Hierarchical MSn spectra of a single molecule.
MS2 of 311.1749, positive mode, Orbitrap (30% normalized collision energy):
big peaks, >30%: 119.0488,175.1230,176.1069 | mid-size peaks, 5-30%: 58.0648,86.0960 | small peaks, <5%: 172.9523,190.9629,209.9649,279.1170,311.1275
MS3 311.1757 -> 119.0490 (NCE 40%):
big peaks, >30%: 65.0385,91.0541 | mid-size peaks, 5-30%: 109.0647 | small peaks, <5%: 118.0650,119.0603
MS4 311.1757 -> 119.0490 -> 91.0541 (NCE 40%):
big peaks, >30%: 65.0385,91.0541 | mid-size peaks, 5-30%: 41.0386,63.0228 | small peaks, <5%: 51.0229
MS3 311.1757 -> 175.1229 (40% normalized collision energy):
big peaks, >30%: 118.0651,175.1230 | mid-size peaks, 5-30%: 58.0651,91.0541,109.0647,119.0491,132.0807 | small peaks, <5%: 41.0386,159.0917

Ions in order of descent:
C19H23N2O2+ -(C11H16N2O)-> C8H7O+ -(CO)-> C7H7+
C19H23N2O2+ -(C8H8O2)-> C11H15N2+
Q: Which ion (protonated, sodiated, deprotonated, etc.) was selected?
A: [M+H]+
Q: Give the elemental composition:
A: C19H22N2O2
Q: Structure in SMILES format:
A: Cc1cccc(C(=O)NCC(C)NC(=O)c2cccc(C)c2)c1
